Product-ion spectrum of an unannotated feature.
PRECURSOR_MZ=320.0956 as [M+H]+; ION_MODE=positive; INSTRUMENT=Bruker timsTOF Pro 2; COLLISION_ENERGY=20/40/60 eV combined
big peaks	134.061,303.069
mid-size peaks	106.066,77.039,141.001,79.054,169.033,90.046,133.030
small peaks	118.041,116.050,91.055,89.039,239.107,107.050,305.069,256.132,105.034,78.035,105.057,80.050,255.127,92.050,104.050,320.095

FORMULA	C16H17NO4S
SMILES	CCOc1ccc(S(=O)(=O)Cc2cccc(C(N)=O)c2)cc1
